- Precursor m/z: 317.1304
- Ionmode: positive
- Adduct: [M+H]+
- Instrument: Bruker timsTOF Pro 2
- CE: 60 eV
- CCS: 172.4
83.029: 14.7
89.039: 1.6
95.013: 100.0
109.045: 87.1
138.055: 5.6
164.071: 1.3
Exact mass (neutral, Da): 316.1223. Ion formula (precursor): C17H18FN2O3+. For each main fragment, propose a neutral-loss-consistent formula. 138.055 C7H8NO2+, 109.045 C7H6F+, 95.013 C5H3O2+. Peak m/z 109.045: C7H6F+. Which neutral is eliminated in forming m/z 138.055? C10H10FNO. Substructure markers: 109.045 = fluorobenzyl. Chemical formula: C17H17FN2O3. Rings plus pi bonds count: 10. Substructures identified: amide, benzene ring, piperazine, furan, aryl fluoride. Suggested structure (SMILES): c1cccc(F)c1CC(=O)N1CCN(C(=O)c2ccco2)CC1.
